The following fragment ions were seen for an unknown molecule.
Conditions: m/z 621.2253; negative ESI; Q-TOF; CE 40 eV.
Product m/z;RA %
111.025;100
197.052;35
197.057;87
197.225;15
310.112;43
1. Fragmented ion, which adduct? [2M-H]-
2. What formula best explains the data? C15H18FNO5
3. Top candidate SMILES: CCC(Oc1ccccc1F)C(=O)N1CCOCC1C(=O)O
